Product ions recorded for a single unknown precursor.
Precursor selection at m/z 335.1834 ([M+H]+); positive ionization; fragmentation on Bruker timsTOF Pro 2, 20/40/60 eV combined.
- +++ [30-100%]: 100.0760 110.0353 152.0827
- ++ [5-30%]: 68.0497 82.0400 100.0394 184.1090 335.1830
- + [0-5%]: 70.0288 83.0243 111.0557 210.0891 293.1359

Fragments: 184.1090 C8H14N3O2+, 152.0827 C7H10N3O+, 111.0557 C5H7N2O+, 110.0353 C4H4N3O+, 100.0760 C5H10NO+, 100.0394 C4H6NO2+, 82.0400 C3H4N3+, 68.0497 C4H6N+
Formula: C15H22N6O3
Rdbe: 8
Groups: methoxy, urea, pyrrolidine, pyrazole
Smiles: COC1CC(c2nc(C)no2)N(C(=O)Nc2ccnn2C(C)C)C1
